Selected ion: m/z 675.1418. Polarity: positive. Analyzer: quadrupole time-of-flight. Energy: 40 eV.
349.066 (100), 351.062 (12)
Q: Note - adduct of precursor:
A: [2M+Na]+
Q: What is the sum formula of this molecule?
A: C14H18N2O3S2
